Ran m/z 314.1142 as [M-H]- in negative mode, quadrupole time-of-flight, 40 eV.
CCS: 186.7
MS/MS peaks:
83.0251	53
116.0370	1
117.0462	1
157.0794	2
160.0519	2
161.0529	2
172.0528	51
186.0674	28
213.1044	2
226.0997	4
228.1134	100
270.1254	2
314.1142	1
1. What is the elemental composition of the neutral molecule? C16H17N3O4
2. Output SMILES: c1cc(C(=O)N2CCCC(C(=O)O)C2)cc(-c2noc(C)n2)c1
